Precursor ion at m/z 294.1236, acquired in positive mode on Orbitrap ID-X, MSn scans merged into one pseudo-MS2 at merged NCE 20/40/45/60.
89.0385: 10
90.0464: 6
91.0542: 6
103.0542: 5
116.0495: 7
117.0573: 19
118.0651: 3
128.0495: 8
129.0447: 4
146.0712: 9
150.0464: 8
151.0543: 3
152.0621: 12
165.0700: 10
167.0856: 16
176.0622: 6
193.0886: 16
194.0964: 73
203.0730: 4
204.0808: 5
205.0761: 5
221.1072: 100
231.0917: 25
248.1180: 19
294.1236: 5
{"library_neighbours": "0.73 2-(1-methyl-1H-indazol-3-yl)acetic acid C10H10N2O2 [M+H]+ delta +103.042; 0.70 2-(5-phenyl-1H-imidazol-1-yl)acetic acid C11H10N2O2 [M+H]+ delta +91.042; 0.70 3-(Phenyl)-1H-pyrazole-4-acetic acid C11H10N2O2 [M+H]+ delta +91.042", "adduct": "[M+H]+", "neutral_mass": "293.1164", "candidate_formulas": "C17H15N3O2 (-0.4 ppm), C14H19ClF3N (+1.7 ppm), C11H21Cl2N5 (-3.7 ppm); 15 CHNOPSFCl formulas within 5 ppm", "formula": "C17H15N3O2", "fragments": "248.1180 C16H14N3+; 231.0917 C16H11N2+; 146.0712 C8H8N3+; 128.0495 C9H6N+; 117.0573 C8H7N+; 116.0495 C8H6N+; 90.0464 C7H6+; 89.0385 C7H5+", "neutral_losses": "CH2O2 (formic acid (or H2O + CO)) to 248.1180", "groups": "carboxylic acid, benzene ring, pyrimidine", "smiles": "c1cccc(CC(Nc2ncnc3ccccc23)C(=O)O)c1"}
